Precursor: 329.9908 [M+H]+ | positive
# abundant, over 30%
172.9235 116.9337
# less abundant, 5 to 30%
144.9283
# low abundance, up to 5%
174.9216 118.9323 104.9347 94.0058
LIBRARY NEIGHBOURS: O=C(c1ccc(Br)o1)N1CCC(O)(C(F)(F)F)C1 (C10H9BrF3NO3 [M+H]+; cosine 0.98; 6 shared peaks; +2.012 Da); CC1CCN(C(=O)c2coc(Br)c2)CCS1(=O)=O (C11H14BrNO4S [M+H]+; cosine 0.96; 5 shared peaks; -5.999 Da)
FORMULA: C11H12BrN3O2S
FRAGMENTS: 172.9235 C5H2BrO2+, 144.9283 C4H2BrO+, 116.9337 C3H2Br+
GROUPS: amide, furan, aryl bromide
SMILES: CC(C)Cc1nnc(NC(=O)c2ccc(Br)o2)s1
INSTRUMENT: Bruker timsTOF Pro 2
COLLISION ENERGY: 60 eV
CCS: 166.3
